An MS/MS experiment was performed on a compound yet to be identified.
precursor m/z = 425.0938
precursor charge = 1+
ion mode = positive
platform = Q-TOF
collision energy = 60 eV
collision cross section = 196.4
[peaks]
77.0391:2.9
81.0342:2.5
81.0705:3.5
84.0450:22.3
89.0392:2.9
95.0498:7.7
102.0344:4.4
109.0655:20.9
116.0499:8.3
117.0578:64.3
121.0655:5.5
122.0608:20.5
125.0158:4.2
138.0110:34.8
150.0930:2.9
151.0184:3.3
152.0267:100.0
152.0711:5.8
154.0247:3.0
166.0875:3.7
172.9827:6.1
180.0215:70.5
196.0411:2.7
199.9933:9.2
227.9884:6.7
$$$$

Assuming [M+H]+, what neutral mass results? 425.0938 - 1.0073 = 424.0865 Da.
277 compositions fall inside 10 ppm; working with C19H21ClN2O5S (+1.3 ppm; RDBE 10).
Fragment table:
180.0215 C9H7ClNO+, loss of C10H15NO4S
152.0267 C8H7ClN+, loss of C11H15NO5S
138.0110 C7H5ClN+, loss of C12H17NO5S
122.0608 C7H8NO+, loss of C12H14ClNO4S
117.0578 C8H7N+, loss of C11H15ClNO5S
109.0655 C7H9O+, loss of C12H13ClN2O4S
84.0450 C4H6NO+, loss of C15H16ClNO4S
For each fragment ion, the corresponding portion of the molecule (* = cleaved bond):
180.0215 *c1cc2c(cc1Cl)CCC(=O)N2
109.0655 *C(*)c1ccc(CC)o1
84.0450 *C1COCCN1*
Everything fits CCc1ccc(C2COCCN2S(=O)(=O)c2cc3c(cc2Cl)CCC(=O)N3)o1, a C19H21ClN2O5S molecule.
